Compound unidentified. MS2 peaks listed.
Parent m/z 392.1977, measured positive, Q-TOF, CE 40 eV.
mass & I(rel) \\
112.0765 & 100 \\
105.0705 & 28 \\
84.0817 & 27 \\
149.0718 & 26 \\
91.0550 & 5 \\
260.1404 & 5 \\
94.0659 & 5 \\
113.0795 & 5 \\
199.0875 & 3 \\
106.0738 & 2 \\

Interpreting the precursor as [M+H]+ gives M = 392.1977 - 1.0073, i.e. 391.1904 Da.
The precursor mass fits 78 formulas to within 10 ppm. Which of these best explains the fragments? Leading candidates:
C16H25N9OS +0.4 ppm, 97%
C20H26FN3O4 -0.8 ppm, 97%
C23H25N3O3 +2.1 ppm, 97%
Candidate C23H25N3O3 preferred (+2.1 ppm, RDBE 13); candidates such as C16H25N9OS achieve the same coverage only with more heteroatom kinds.
Interpretation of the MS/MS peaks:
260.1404 C14H18N3O2+, loss of C9H8O
149.0718 C8H9N2O+, loss of C15H17NO2
112.0765 C6H10NO+, loss of C17H16N2O2
105.0705 C8H9+, loss of C15H17N3O3
94.0659 C6H8N+, loss of C17H18N2O3
91.0550 C7H7+, loss of C16H19N3O3; benzyl/tropylium
84.0817 C5H10N+, loss of C18H16N2O3; tetrahydropyridinium (piperidine type)
Structural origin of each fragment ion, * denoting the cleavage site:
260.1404 *N1CCC(C(=O)Nc2ccc3nc(C)oc3c2)CC1
149.0718 *Nc1ccc2nc(C)oc2c1
105.0705 *CCc1ccccc1
91.0550 *Cc1ccccc1
With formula C23H25N3O3, the structure that explains the spectrum is Cc1nc2ccc(NC(=O)C3CCN(C(=O)CCc4ccccc4)CC3)cc2o1.
